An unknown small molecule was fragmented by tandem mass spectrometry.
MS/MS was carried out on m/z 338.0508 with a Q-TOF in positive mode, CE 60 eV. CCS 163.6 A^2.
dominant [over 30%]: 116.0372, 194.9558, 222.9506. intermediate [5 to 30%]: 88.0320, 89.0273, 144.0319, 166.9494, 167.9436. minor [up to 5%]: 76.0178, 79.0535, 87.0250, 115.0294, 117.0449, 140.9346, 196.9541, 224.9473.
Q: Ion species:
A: [M+H]+
Q: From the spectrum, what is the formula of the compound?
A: C14H16BrN3O2
Q: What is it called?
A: 1-{4-bromopyrazolo[1,5-a]pyridine-3-carbonyl}azepan-4-ol
Q: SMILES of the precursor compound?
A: O=C(c1cnn2cccc(Br)c12)N1CCCC(O)CC1
